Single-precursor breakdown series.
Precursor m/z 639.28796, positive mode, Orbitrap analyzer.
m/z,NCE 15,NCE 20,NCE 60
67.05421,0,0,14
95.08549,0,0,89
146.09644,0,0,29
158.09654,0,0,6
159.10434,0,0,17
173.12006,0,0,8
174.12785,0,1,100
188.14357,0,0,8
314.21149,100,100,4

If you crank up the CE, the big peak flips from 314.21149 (C20H28NO2+) to 174.12785 (C12H16N+).
Question: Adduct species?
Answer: [M+H]+
Question: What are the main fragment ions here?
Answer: 314.21149 C20H28NO2+, 174.12785 C12H16N+, 146.09644 C10H12N+, 95.08549 C7H11+, 67.05421 C5H7+
Question: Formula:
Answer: C31H36F6N6O2
Question: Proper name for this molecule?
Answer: Evacetrapib
Question: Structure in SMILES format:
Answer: Cc1cc(C)c2c(c1)C(N(Cc1cc(C(F)(F)F)cc(C(F)(F)F)c1)c1nnn(C)n1)CCCN2CC1CCC(C(=O)O)CC1
